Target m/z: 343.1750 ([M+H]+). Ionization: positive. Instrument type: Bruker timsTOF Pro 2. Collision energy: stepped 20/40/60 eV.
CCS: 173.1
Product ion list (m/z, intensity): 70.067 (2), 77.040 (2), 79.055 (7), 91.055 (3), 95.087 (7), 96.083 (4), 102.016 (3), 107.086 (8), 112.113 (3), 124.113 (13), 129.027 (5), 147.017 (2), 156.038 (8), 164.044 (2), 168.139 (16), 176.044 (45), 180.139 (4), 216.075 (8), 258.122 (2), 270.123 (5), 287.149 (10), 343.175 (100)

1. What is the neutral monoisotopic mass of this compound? 342.1667
2. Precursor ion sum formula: C16H22F3N4O+
3. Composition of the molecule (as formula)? C16H21F3N4O
4. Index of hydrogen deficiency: 7
5. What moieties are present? amide; aniline nitrogen; pyrrolidine; pyrimidine; trifluoromethyl
6. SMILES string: CCC(=O)N1CCCC1C1CCCN1c1nccc(C(F)(F)F)n1
